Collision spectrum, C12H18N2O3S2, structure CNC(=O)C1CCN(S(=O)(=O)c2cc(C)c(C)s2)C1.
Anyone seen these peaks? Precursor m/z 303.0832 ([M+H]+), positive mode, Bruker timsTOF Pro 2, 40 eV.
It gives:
+++ (> 30 %): 98.0611 [C5H8NO+] / 99.0267 [C5H7S+] / 111.0270 [C6H7S+] / 111.0925 [C6H11N2+] / 127.0219 / 174.9889 [C6H7O2S2+] / 177.0615 / 191.0487 [C6H11N2O3S+] / 192.0853
++ (5–30 %): 82.0661 [C5H8N+] / 163.0570 / 180.0840
Collision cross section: 166.3
